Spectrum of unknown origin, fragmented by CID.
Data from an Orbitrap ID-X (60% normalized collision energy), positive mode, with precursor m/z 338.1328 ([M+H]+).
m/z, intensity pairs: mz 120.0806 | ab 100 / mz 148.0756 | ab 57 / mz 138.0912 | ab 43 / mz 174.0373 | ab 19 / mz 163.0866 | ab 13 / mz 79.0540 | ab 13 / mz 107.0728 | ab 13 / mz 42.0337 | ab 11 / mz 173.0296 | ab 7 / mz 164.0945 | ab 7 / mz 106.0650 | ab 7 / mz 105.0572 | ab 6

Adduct [M+H]+ -> M = 338.1328 - 1.0073 = 337.1255 Da
29 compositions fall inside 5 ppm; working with C19H19N3OS (+1.9 ppm; RDBE 12).
MS2 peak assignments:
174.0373 C10H8NS+, loss of C9H12N2O
163.0866 C9H11N2O+, loss of C10H9NS
148.0756 C9H10NO+, loss of C10H10N2S
120.0806 C8H10N+, loss of C11H10N2OS
107.0728 C7H9N+, loss of C12H11N2OS
79.0540 C6H7+, loss of C13H13N3OS
42.0337 C2H4N+, loss of C17H16N2OS
Product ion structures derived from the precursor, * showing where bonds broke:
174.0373 *Cc1cncc(-c2cccs2)c1
163.0866 *NC(=O)c1cccc(N(C)C)c1
148.0756 *C(=O)c1cccc(N(C)C)c1
120.0806 *c1cccc(N(C)C)c1
Match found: C19H19N3OS / CN(C)c1cccc(C(=O)NCc2cncc(-c3cccs3)c2)c1
